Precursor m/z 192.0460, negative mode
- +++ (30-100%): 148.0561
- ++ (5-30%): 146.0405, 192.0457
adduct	[M-H]-
neutral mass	193.0539
candidate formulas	C5H9ClFN5 (+1.2 ppm), C13H7NO (+2.7 ppm), C10H8FNO2 (-3.3 ppm)
formula	C10H8FNO2
fragments	148.0561 C9H7FN-; 146.0405 C9H5FN-
neutral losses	CO2 (carbon dioxide) to 148.0561, CH2O2 (formic acid (or H2O + CO)) to 146.0405
smiles	O=C(O)Cc1c[nH]c2ccc(F)cc12
name	5-Fluoroindole-3-acetic acid
instrument	Orbitrap ID-X
collision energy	15% (normalized)
